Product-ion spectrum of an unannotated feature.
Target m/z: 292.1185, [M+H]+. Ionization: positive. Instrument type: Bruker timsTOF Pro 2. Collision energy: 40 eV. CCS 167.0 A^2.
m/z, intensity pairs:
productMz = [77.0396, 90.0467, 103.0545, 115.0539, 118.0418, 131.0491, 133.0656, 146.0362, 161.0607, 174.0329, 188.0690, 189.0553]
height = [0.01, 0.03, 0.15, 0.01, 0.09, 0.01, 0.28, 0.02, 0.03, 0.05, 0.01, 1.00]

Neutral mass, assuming [M+H]+: 292.1185 - 1.0073 = 291.1112 Da.
Mass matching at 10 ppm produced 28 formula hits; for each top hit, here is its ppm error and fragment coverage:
C15H17NO5 +1.9 ppm, 99%
C9H18N5O4P +5.4 ppm, 98%
C13H14FN5O2 -6.6 ppm, 97%
C8H14FN7O4 +7.2 ppm, 98%
C14H18N3O2P -8.4 ppm, 95%
Taking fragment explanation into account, C15H17NO5 ranks highest (+1.9 ppm; RDBE 8).
Proposed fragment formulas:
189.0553 C11H9O3+, loss of C4H9NO2
161.0607 C10H9O2+, loss of C5H9NO3
133.0656 C9H9O+, loss of C6H9NO4
118.0418 C8H6O+, loss of C7H12NO4
103.0545 C8H7+, loss of C7H11NO5
Substructures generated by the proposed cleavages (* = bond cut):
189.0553 *C(=O)c1oc2c(OC)cccc2c1C
161.0607 *c1oc2c(OC)cccc2c1C
133.0656 *c1oc2c(*)cccc2c1C
Verdict: COC(=O)C(C)NC(=O)c1oc2c(OC)cccc2c1C (formula C15H17NO5).
